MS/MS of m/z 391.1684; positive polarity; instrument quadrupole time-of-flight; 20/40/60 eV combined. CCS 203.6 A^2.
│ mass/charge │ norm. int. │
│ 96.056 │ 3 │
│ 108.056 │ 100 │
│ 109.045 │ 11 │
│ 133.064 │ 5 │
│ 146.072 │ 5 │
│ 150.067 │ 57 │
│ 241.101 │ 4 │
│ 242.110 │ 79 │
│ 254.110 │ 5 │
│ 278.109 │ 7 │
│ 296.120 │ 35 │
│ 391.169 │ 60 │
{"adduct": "[M+H]+", "precursor_ion": "C21H20FN6O+", "fragments": "296.120 C17H15FN3O+, 278.109 C17H13FN3+, 254.110 C15H13FN3+, 242.110 C14H13FN3+, 150.067 C7H8N3O+, 146.072 C8H8N3+, 109.045 C7H6F+", "formula": "C21H19FN6O", "rdbe": "15", "smiles": "O=C(CCNc1ncccn1)Nc1ccc2[nH]c(Cc3ccccc3F)nc2c1", "name": "N-{2-[(2-fluorophenyl)methyl]-1H-1,3-benzodiazol-5-yl}-3-[(pyrimidin-2-yl)amino]propanamide"}
